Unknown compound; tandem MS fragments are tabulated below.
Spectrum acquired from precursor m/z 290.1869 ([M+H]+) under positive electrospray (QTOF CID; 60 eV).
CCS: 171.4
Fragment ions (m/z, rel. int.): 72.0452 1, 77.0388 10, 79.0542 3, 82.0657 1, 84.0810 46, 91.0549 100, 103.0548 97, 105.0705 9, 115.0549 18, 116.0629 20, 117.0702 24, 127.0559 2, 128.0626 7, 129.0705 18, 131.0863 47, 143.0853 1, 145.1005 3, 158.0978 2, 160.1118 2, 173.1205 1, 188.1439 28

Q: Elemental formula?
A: C16H23N3O2
Q: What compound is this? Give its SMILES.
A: CNC(=O)NC(=O)C(C)N1CCC(c2ccccc2)CC1
Q: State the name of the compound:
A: 3-methyl-1-[2-(4-phenylpiperidin-1-yl)propanoyl]urea
